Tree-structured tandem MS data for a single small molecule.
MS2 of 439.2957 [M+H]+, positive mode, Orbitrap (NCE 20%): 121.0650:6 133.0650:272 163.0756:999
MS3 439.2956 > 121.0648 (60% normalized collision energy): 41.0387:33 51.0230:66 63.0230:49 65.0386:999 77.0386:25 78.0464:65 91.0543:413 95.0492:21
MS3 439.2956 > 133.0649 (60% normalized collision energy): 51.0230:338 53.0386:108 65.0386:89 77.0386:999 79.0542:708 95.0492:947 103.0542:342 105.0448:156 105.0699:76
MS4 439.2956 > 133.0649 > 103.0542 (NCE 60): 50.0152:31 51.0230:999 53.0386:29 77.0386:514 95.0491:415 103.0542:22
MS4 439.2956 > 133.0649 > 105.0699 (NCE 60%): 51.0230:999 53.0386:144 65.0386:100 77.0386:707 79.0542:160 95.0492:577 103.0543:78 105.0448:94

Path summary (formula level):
C27H39N2O3+ -(C19H30N2O2)-> C8H9O+
C27H39N2O3+ -(C18H30N2O2)-> C9H9O+ -(CH2O)-> C8H7+
C27H39N2O3+ -(C18H30N2O2)-> C9H9O+ -(CO)-> C8H9+
1. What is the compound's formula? C27H38N2O3
2. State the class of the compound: Benzoic acids and derivatives
3. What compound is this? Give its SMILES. CCCC(N(NC(=O)c1cccc(OC)c1CC)C(=O)c1cc(C)cc(C)c1)C(C)(C)C
4. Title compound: Veledimex
